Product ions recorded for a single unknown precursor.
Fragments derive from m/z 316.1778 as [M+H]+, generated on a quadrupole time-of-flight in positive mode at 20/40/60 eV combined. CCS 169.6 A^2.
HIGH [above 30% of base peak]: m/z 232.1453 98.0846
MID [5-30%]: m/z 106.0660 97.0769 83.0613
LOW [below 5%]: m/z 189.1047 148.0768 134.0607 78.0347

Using [M+H]+, the arithmetic 316.1778 - 1.0073 gives 315.1705 Da for M.
Accurate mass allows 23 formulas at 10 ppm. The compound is C16H21N5O2 (+3.2 ppm, 9 rings plus double bonds).
Major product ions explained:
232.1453 C13H18N3O+, loss of C3H4N2O
106.0660 C7H8N+, loss of C9H14N4O2
98.0846 C5H10N2+, loss of C11H12N3O2
97.0769 C5H9N2+, loss of C11H13N3O2
83.0613 C4H7N2+, loss of C12H15N3O2
Substructures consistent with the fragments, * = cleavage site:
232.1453 *C1CN(C(=O)c2ncccc2CC)CCN1C
106.0660 *c1ncccc1CC
98.0846 *C1CN(*)CCN1C
97.0769 *C1CN(*)CCN1C
Identified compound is 4-(3-ethylpyridine-2-carbonyl)-1-methyl-2-(3-methyl-1,2,4-oxadiazol-5-yl)piperazine; C16H21N5O2; CCc1cccnc1C(=O)N1CCN(C)C(c2nc(C)no2)C1
